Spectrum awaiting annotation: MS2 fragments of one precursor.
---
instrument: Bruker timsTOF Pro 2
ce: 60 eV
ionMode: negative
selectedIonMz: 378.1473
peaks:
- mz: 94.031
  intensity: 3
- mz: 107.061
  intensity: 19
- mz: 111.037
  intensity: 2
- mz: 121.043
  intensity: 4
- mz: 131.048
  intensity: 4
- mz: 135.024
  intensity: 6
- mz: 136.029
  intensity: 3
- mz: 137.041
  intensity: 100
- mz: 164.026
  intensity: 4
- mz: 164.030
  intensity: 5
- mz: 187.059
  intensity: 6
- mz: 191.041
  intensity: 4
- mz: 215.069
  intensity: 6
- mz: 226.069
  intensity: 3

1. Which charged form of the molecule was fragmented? [M+HCOO]-
2. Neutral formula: C17H20FN3O3
3. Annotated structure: COc1ccc(CCC(=O)NC2CC(O)C2n2cccn2)cc1F
4. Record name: 3-(3-fluoro-4-methoxyphenyl)-N-[(1S,2R,3R)-3-hydroxy-2-(1H-pyrazol-1-yl)cyclobutyl]propanamide
